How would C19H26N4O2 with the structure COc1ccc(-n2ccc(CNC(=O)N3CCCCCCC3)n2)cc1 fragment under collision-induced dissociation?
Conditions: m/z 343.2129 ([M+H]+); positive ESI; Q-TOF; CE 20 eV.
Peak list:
```
> 114.128|296
> 140.107|159
> 187.087|999
> 230.093|579
> 343.214|496
```
Ion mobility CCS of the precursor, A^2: 186.9
